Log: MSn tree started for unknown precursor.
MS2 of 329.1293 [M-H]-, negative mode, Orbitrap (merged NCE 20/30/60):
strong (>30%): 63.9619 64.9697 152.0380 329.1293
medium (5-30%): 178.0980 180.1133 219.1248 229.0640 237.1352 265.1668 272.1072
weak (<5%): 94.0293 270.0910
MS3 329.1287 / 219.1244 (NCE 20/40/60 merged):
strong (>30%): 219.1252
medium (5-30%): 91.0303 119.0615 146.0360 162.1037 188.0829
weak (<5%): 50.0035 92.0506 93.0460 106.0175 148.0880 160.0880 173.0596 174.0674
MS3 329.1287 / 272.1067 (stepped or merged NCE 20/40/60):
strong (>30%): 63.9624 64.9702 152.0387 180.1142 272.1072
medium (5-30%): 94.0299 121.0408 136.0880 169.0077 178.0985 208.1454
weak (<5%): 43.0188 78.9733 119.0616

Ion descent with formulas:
C13H21N4O4S-, minus C2H3NO gives C11H18N3O3S-
{"formula": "C13H22N4O4S", "smiles": "CCOCCNS(=O)(=O)c1cccc(N(C)CC(=O)NC)n1"}
